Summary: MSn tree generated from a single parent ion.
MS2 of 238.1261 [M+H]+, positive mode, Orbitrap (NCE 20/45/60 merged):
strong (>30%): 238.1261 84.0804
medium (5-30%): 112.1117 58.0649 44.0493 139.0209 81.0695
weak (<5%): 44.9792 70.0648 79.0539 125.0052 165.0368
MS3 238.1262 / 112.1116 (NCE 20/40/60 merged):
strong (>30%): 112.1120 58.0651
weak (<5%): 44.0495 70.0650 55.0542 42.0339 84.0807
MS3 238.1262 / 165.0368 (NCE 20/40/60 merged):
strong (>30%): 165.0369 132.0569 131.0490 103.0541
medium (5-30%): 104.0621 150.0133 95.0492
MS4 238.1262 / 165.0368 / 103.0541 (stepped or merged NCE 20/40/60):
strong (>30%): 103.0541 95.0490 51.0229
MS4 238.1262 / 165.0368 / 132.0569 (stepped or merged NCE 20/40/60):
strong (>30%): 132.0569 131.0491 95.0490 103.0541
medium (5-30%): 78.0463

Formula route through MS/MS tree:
C13H20NOS+, minus C6H6OS gives C7H14N+
C13H20NOS+, minus C4H11N gives C9H9OS+, minus CH2OS gives C8H7+
C13H20NOS+, minus C4H11N gives C9H9OS+, minus HS gives C9H8O+
formula	C13H19NOS
smiles	CN1CCCC1CCSc1ccc(O)cc1
